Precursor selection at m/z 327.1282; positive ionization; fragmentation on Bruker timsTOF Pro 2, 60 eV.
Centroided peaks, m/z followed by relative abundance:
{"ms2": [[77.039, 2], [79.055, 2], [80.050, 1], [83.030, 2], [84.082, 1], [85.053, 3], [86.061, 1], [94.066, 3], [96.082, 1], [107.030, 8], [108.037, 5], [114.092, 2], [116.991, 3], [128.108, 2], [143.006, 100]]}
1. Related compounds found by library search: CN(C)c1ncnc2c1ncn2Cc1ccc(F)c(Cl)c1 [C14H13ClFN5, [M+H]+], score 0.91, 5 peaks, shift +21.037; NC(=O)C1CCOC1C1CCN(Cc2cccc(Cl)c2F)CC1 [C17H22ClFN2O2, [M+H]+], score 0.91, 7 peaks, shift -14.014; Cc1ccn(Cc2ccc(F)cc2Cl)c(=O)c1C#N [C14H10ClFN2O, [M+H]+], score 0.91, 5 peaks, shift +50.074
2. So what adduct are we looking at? [M+H]+
3. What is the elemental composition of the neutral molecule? C16H20ClFN2O2
4. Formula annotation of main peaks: 143.006 C7H5ClF+; 108.037 C7H5F+; 107.030 C7H4F+
5. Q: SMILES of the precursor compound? O=C(Cc1ccc(F)cc1Cl)NCC1CN(C2CC2)CCO1
